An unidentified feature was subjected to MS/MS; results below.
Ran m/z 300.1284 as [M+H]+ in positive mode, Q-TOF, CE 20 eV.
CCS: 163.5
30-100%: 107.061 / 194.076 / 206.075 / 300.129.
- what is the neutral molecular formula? C15H17N5S
- Structure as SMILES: Cc1sc2ncnc(N(C)CCc3cnccn3)c2c1C
